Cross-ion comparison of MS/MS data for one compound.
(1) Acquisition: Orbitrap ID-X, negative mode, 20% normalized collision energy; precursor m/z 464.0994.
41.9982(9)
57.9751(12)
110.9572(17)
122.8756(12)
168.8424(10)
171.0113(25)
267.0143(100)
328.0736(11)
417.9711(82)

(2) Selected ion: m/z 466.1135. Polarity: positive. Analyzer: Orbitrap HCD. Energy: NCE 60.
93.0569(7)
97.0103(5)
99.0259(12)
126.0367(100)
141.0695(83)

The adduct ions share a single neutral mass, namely 465.1067 from 464.0994 as [M-H]-, 465.1062 from 466.1135 as [M+H]+.
Determine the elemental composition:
C25H23NO4S2
Major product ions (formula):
from the [M-H]- precursor, 267.0143 C12H11O3S2-, 41.9982 CNO-
Which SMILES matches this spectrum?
COc1ccc(S(=O)(=O)C(CNC(=O)Cc2cccc3ccccc23)c2cccs2)cc1
